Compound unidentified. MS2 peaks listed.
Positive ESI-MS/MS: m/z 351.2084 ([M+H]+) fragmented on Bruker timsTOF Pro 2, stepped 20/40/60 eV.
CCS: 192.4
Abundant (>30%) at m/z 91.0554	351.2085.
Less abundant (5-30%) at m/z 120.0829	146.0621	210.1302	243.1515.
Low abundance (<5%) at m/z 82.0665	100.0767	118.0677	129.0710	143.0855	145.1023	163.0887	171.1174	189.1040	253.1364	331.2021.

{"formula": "C19H27FN2O3", "smiles": "CC1(C)C(NC(=O)N2CCC(F)(CO)C2)CC1OCc1ccccc1"}
